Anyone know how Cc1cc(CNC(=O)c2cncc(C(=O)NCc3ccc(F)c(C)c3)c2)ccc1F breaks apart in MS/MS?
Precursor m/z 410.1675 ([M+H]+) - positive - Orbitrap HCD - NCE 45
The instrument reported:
ProductMz,Rel. Int.,ion
108.044,4,C6H6NO+
123.060,100,C8H8F+
136.039,13,C7H6NO2+
138.071,44,C8H9FN+
245.109,8,C14H14FN2O+
273.104,41,C15H14FN2O2+
410.168,2,C23H22F2N3O2+
